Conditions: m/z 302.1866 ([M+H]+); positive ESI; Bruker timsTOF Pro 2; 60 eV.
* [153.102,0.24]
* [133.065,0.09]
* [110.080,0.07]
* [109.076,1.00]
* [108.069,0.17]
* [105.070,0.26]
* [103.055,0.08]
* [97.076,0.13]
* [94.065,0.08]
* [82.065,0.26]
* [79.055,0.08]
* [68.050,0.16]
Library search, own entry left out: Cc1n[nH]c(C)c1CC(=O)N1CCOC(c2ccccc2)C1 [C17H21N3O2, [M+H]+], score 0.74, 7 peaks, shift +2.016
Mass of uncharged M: 301.1790
What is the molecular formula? C17H23N3O2
Precursor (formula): C17H24N3O2+
Determine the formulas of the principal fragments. 153.102 C8H13N2O+; 109.076 C6H9N2+; 105.070 C8H9+
Structural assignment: Cc1nn(CCO)c(C)c1CNC1CCOc2ccccc21
What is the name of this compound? 2-(4-{[(3,4-dihydro-2H-1-benzopyran-4-yl)amino]methyl}-3,5-dimethyl-1H-pyrazol-1-yl)ethan-1-ol
